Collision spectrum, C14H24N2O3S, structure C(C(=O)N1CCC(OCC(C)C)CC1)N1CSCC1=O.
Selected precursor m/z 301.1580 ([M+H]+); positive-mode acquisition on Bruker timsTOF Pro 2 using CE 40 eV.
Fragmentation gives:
82.0654:5 84.0812:34 88.0219:100 90.0177:5 96.0812:6 98.0965:2 114.0912:3 116.0170:84 144.0118:15 153.1027:3 158.1544:5 170.1543:3
CCS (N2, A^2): 174.4
